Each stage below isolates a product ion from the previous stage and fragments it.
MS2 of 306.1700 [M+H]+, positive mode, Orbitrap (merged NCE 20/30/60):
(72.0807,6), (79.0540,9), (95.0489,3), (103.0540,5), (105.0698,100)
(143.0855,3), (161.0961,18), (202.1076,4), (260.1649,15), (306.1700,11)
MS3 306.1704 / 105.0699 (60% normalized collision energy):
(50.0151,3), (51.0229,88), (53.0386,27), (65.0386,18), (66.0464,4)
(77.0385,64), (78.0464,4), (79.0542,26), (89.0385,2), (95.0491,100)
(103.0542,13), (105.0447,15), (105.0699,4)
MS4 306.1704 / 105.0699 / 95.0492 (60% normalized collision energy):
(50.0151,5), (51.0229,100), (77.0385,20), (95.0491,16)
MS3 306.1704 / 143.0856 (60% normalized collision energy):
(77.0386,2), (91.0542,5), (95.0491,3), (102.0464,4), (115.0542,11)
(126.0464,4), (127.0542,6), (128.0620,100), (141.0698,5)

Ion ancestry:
C17H24NO4+, minus C9H15NO4 gives C8H9+
C17H24NO4+, minus C6H13NO4 gives C11H11+
Which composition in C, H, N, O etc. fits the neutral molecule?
C17H23NO4
Give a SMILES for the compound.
CCCN(Cc1ccc(C)cc1)C(=O)C1CCC(C(=O)O)O1
